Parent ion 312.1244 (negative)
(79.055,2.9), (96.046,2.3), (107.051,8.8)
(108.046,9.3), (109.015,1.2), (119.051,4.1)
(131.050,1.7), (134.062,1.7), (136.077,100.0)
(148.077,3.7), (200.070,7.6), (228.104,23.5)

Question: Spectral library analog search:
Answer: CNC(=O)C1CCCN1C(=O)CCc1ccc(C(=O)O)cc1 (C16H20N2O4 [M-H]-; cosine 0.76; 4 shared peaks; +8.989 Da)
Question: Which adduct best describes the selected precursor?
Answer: [M-H]-
Question: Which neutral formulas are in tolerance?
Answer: C18H19NO4 (+0.9 ppm), C13H19F4NO3 (+5.0 ppm), C14H15N7O2 (+9.4 ppm); 37 CHNOPSFCl formulas within 10 ppm
Question: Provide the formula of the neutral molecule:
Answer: C18H19NO4
Question: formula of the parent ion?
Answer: C18H18NO4-
Question: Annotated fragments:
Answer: 228.104 C14H14NO2-, 136.077 C8H10NO-, 119.051 C8H7O-, 108.046 C6H6NO-, 107.051 C7H7O-
Question: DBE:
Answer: 10
Question: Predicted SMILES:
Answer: O=C(O)c1ccc(CCC(=O)N2CCCC2c2ccco2)cc1
Question: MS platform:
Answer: Bruker timsTOF Pro 2
Question: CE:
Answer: 40 eV
Question: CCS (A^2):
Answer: 180.2
